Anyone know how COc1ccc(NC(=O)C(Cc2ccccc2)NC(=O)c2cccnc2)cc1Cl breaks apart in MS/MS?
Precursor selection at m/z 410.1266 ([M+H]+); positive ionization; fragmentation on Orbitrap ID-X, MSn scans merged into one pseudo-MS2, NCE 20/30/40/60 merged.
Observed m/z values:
MAJOR [30-100%]	78.034 [C5H4N+] / 79.042 [C5H5N+] / 106.029 [C6H4NO+] / 225.102 [C14H13N2O+]
MODERATE [5-30%]	51.023 / 80.049 [C5H6N+] / 108.044 [C6H6NO+] / 134.047 / 196.076 / 253.097 [C15H13N2O2+] / 410.127 [C22H21ClN3O3+]
MINOR [0-5%]	198.091
